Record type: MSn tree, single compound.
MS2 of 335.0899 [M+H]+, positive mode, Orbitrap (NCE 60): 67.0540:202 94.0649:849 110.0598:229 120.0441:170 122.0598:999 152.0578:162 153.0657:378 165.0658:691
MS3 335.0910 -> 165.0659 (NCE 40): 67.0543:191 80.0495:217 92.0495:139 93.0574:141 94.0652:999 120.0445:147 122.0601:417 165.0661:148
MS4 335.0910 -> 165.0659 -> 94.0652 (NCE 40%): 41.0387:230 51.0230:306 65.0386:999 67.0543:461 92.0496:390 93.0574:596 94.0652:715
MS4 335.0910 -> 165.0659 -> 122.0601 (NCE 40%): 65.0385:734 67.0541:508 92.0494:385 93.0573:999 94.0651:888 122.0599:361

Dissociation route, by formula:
C15H16ClN4O3+ -(C7H7ClN2O)-> C8H9N2O2+ -(C2HNO2)-> C6H8N+
C15H16ClN4O3+ -(C7H7ClN2O)-> C8H9N2O2+ -(CHNO)-> C7H8NO+
Formula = C15H15ClN4O3
Smiles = O=C(Nc1ccccc1Cl)N1CCC(c2cc(=O)[nH]c(=O)[nH]2)C1
